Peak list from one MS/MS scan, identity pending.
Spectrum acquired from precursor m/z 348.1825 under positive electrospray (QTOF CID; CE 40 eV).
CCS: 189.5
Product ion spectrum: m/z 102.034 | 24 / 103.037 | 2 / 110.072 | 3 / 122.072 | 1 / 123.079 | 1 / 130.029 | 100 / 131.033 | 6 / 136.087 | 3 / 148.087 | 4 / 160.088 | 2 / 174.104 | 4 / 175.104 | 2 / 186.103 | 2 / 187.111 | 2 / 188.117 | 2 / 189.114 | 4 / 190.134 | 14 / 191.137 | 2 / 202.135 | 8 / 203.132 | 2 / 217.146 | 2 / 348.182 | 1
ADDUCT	[M+H]+
FORMULA	C20H21N5O
NAME	3-[(3R,4R)-3-cyclopropyl-4-(3-cyclopropyl-1H-1,2,4-triazol-5-yl)pyrrolidine-1-carbonyl]benzonitrile
SMILES	N#Cc1cccc(C(=O)N2CC(c3nc(C4CC4)n[nH]3)C(C3CC3)C2)c1
